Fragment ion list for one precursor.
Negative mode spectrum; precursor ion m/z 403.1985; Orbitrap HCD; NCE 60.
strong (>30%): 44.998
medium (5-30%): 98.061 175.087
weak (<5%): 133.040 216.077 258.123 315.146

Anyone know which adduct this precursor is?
[M+HCOO]-
Which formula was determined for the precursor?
C20H27N4O5-
The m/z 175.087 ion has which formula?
C10H11N2O-
What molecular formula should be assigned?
C19H26N4O3
Q: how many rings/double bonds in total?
9
Functional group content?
amide, lactam, aniline nitrogen, benzene ring
Assigned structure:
CC(CNC(=O)c1ccc2c(c1)NC(=O)CCN2C)N1CCCCC1=O
